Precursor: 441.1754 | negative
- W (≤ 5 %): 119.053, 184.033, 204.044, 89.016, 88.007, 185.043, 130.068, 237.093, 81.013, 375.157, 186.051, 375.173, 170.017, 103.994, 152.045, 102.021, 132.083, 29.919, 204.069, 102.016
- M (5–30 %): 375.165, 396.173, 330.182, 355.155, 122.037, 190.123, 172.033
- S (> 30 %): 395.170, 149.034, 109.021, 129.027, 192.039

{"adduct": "[M+HCOO]-", "neutral_mass": "396.1773", "candidate_formulas": "C19H23F3N4O2 (-0.3 ppm), C19H26F2N4OS (-5.9 ppm), C21H24N4O4 (-6.5 ppm); 102 CHNOPSFCl formulas within 10 ppm", "formula": "C19H23F3N4O2", "rdbe": "9", "smiles": "Cc1cccc(C(CNC(=O)c2cnn(CC(F)(F)F)c2)N2CCOCC2)c1", "instrument": "Bruker timsTOF Pro 2", "collision_energy": "40 eV", "ccs": "203.5"}
